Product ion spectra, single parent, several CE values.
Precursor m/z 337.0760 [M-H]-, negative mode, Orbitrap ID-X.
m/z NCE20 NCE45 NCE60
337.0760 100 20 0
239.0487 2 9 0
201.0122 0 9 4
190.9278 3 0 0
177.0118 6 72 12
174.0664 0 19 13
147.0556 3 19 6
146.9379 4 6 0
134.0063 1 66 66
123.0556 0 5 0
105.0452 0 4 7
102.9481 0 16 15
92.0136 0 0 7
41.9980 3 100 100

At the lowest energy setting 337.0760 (C17H13N4O2S-) is the base peak; at the highest, 41.9980 (CNO-) is.
What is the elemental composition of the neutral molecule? C17H14N4O2S
Elucidated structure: Cn1nccc1-c1ccc(CNC(=O)c2ccc3ncsc3c2)o1
